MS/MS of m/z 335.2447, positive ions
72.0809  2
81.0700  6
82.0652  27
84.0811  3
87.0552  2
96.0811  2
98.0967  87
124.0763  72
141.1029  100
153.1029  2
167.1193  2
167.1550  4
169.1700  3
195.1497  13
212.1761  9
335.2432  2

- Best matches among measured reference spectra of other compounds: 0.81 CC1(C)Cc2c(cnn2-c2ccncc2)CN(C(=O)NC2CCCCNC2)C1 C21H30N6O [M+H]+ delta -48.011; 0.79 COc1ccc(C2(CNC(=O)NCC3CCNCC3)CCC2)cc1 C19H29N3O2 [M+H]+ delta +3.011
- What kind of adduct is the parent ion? [M+H]+
- Molecular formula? C18H30N4O2
- Peak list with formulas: 212.1761 C11H22N3O+; 195.1497 C11H19N2O+; 167.1550 C10H19N2+; 141.1029 C7H13N2O+; 124.0763 C7H10NO+; 98.0967 C6H12N+; 82.0652 C5H8N+; 81.0700 C6H9+
- SMILES: C(=O)(NC(C)c1c(C)noc1C)N1CCCCC(N2CCCC2)C1
- MS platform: Bruker timsTOF Pro 2
- Energy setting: 40 eV
- CCS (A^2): 179.8
